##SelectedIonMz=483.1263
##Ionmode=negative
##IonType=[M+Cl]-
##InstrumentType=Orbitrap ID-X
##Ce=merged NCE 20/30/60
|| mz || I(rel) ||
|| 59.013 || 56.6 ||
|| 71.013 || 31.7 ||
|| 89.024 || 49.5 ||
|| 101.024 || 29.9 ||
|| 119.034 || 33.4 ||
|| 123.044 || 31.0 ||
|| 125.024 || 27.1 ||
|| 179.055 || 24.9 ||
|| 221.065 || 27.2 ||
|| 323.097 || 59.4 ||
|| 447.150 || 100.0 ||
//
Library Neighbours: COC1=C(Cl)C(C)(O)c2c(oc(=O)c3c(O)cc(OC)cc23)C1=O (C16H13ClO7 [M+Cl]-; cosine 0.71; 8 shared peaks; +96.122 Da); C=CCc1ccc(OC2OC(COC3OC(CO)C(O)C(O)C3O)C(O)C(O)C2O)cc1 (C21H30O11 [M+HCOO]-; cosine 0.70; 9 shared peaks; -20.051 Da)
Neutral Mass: 448.1581
Formula: C19H28O12
Fragments: 447.150 C19H27O12-, 323.097 C12H19O10-, 123.044 C7H7O2-, 119.034 C4H7O4-, 101.024 C4H5O3-, 89.024 C3H5O3-, 71.013 C3H3O2-, 59.013 C2H3O2-
Diagnostic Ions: 59.013 = acetate or sugar cross-ring ion
Class: Organic oxygen compounds > Organooxygen compounds
Name: Orcinol gentiobioside
Smiles: Cc1cc(O)cc(OC2OC(COC3OC(CO)C(O)C(O)C3O)C(O)C(O)C2O)c1
